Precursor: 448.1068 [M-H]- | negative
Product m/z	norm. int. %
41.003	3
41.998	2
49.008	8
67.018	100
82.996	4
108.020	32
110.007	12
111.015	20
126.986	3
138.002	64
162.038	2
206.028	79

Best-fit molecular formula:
C22H19N5O4S
Note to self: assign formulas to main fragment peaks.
206.028 C10H8NO2S-; 138.002 C6H4NOS-; 111.015 C5H5NS-; 110.007 C5H4NS-; 108.020 C4H2N3O-; 67.018 C4H3O-; 49.008 C4H-
Fingerprint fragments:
41.998 = cyanate
Any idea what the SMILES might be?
Cc1cc(NC(=O)c2ccco2)sc1C(=O)NC(C(=O)Nc1cn[nH]c1)c1ccccc1
Instrument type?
Orbitrap ID-X
Energy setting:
NCE 60%
